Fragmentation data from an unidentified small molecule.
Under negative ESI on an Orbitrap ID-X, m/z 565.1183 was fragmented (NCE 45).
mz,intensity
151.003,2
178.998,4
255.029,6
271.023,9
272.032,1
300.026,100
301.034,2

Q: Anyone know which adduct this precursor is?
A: [M-H]-
Q: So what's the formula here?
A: C25H26O15
Q: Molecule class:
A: Phenylpropanoids and polyketides > Flavonoids > Flavonoid glycosides
Q: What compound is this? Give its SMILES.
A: O=c1c(OC2OC(CO)C(O)C2OC2OCC(O)C(O)C2O)c(-c2ccc(O)c(O)c2)oc2cc(O)cc(O)c12
Q: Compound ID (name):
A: Quercetin 3-xylosyl-(1->2)-alpha-L-arabinofuranoside
Q: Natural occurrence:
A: Persoonia gunnii, Cenarrhenes nitida, Bellendena montana, among others
